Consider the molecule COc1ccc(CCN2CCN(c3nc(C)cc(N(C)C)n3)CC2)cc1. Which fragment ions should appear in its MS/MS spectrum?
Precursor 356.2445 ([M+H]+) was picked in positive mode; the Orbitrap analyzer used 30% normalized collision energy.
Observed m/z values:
135.0804:76 179.1291:999 205.1450:41 207.1607:33 233.1647:241 356.2444:212
